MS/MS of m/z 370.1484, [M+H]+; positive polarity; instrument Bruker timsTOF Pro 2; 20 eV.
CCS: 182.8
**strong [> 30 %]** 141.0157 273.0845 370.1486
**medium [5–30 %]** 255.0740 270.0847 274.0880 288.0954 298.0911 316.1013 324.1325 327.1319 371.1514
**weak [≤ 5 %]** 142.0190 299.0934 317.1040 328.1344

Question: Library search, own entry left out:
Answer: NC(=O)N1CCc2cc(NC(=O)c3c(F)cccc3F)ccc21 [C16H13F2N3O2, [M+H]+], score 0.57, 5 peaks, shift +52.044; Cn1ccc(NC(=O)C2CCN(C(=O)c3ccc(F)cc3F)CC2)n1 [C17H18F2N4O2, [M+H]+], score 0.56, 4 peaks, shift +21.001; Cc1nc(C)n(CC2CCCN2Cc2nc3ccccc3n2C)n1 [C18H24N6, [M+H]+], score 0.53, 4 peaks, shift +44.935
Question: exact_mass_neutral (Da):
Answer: 369.1401
Question: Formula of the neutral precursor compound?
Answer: C19H17F2N5O
Question: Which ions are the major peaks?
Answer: 316.1013 C15H12F2N5O+, 298.0911 C15H10F2N5+, 141.0157 C7H3F2O+
Question: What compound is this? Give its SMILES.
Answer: Cc1cccc(-c2nnnn2C2CC2C)c1NC(=O)c1cc(F)ccc1F
